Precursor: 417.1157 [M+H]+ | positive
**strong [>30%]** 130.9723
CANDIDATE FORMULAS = C12H23Cl2FN8OS (+1.8 ppm), C11H23F3N2O9S (+1.9 ppm), C20H21ClN4O2S (+2.5 ppm), C14H18ClFN8O4 (-9.5 ppm); 239 CHNOPSFCl formulas within 10 ppm
FORMULA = C20H21ClN4O2S
FRAGMENTS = 130.9723 C5H4ClS+
SMILES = O=C(CCc1nc(-c2ccccc2)no1)N1CCN(Cc2ccc(Cl)s2)CC1
INSTRUMENT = Bruker timsTOF Pro 2
COLLISION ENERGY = 40 eV
CCS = 193.7
